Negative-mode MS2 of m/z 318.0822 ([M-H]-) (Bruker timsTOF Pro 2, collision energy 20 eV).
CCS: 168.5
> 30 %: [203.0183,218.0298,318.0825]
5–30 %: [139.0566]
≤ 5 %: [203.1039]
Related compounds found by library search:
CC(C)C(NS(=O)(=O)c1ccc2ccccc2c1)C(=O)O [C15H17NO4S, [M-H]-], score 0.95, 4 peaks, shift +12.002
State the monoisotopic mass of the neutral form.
319.0890
Which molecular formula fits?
C13H18FNO5S
What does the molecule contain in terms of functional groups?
carboxylic acid; methoxy; sulfonamide; benzene ring; aryl fluoride
Which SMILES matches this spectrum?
S(=O)(=O)(NC(C(=O)O)C(C)C)c1ccc(OC)c(F)c1C
